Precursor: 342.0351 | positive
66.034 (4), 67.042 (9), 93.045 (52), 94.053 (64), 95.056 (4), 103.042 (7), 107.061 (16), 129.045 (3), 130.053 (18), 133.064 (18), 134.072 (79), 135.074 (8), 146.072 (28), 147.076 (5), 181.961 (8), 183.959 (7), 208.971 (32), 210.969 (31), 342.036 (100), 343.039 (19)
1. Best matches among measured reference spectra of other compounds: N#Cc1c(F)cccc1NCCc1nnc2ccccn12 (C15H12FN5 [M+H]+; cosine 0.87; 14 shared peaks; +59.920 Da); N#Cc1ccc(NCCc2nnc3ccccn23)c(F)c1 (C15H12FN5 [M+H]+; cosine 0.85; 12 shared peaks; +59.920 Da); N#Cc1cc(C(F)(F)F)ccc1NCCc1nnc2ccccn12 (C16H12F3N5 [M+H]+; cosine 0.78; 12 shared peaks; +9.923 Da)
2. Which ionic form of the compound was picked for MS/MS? [M+H]+
3. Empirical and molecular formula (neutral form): C15H12BrN5
4. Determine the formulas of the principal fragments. 208.971 C8H6BrN2+; 146.072 C8H8N3+; 134.072 C7H8N3+; 133.064 C7H7N3+; 130.053 C8H6N2+
5. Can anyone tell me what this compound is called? 5-bromo-2-[(2-{[1,2,4]triazolo[4,3-a]pyridin-3-yl}ethyl)amino]benzonitrile
6. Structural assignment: N#Cc1cc(Br)ccc1NCCc1nnc2ccccn12
7. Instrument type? Bruker timsTOF Pro 2
8. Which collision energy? stepped 20/40/60 eV
9. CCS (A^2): 168.0
